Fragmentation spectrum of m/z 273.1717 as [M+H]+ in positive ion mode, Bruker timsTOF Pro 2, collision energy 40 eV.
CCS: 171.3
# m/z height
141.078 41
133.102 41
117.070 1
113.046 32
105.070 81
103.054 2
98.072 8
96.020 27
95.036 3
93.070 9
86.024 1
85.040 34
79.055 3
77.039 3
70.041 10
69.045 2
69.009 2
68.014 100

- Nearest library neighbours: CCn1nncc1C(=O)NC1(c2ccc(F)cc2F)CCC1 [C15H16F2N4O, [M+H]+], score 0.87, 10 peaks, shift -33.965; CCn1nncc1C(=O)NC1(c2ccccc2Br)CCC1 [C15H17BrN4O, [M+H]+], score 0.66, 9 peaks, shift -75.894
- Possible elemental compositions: C7H22ClFN8 (+1.6 ppm), C15H20N4O (+2.6 ppm), C15H28S2 (+4.3 ppm), C8H17FN10 (+8.3 ppm), C12H24N4OS (-9.8 ppm); 11 CHNOPSFCl formulas within 10 ppm
- Provide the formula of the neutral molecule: C15H20N4O
- What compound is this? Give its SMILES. CCn1nncc1C(=O)NC(C)(C)c1cccc(C)c1
